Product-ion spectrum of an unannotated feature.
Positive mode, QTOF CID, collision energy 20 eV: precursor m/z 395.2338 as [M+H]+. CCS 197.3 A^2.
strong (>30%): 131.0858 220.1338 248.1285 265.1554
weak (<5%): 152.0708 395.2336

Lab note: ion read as [M+H]+, so M = 395.2338 - 1.0073 = 394.2265 Da.
Considering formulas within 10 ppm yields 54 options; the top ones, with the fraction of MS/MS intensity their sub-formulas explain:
C17H30N8OS +0.5 ppm, 82%
C21H31FN2O4 -0.7 ppm, 100%
C24H30N2O3 +2.2 ppm, 100%
C19H31ClN6O +4.4 ppm, 79%
C21H34N2O3S -6.3 ppm, 100%
Equal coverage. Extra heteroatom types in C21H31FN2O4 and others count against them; C24H30N2O3 stands (+2.2 ppm, RDBE 11).
Identify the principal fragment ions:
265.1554 C14H21N2O3+, loss of C10H10
248.1285 C14H18NO3+, loss of C10H13N
220.1338 C13H18NO2+, loss of C11H13NO
131.0858 C10H11+, loss of C14H20N2O3
It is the C24H30N2O3 compound drawn as CC(C)CC(C(=O)NC1CCCc2ccccc21)N1C(=O)C2CC=CCC2C1=O.
Stereochemistry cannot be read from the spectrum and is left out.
